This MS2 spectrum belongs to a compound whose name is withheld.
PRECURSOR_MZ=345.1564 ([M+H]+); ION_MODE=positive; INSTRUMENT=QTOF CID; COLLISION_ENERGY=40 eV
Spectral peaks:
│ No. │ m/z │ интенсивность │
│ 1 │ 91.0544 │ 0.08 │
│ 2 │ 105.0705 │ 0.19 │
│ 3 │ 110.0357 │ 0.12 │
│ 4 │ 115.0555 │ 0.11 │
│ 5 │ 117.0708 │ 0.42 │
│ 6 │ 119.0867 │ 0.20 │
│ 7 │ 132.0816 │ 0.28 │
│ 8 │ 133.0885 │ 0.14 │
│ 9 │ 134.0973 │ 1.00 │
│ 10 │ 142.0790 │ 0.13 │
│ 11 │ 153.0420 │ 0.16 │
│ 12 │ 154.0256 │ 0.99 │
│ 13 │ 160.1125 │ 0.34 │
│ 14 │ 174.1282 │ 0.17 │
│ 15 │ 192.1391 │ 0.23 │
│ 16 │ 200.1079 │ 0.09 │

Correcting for [M+H]+, the parent compound comes out at 345.1564 - 1.0073 = 344.1491 Da.
Got 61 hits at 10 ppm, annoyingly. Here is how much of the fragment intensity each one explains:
C17H20N4O4 +1.9 ppm, 100%
C15H22F2N4OS +2.6 ppm, 100%
C11H21N8O3P +4.9 ppm, 100%
C10H17FN10O3 +6.4 ppm, 100%
Rather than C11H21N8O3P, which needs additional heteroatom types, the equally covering C17H20N4O4 is selected (+1.9 ppm, RDBE 10).
Given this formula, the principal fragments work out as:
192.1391 C12H18NO+, loss of C5H3N3O3
174.1282 C12H16N+, loss of C5H5N3O4
160.1125 C11H14N+, loss of C6H7N3O4
154.0256 C5H4N3O3+, loss of C12H17NO
134.0973 C9H12N+, loss of C8H9N3O4
132.0816 C9H10N+, loss of C8H11N3O4
119.0867 C9H11+, loss of C8H10N4O4
117.0708 C9H9+, loss of C8H12N4O4
105.0705 C8H9+, loss of C9H12N4O4
Observed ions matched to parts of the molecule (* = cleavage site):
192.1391 *N1CC(c2ccccc2C)OCC1C
154.0256 *C(=O)c1n[nH]c(C)c1[N+](=O)[O-]
119.0867 *CC(*)c1ccccc1C
117.0708 *CC(*)c1ccccc1C
What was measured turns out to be Cc1ccccc1C1CN(C(=O)c2n[nH]c(C)c2[N+](=O)[O-])C(C)CO1, i.e. C17H20N4O4.
